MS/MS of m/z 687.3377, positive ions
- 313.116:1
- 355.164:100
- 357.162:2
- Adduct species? [2M+Na]+
- Proposed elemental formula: C18H24N2O4
- Which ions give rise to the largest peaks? 355.164 C18H24N2NaO4+
- What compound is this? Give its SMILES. CC(C)Oc1ccc(CCNC(=O)CCN2C(=O)CCC2=O)cc1
- MS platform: Bruker timsTOF Pro 2
- Collision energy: 60 eV
- Collision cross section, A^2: 261.2
